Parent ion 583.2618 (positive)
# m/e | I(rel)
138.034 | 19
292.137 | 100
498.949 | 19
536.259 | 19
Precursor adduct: [2M+H]+
Formula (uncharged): C16H18FNO3
Elemental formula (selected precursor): C32H37F2N2O6+
Enter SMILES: O=C(O)C1CCN(C(=O)C2(Cc3ccccc3F)CC2)C1
Proposed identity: 1-{1-[(2-fluorophenyl)methyl]cyclopropanecarbonyl}pyrrolidine-3-carboxylic acid
Instrument: Bruker timsTOF Pro 2
CE: 40 eV
CCS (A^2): 228.9
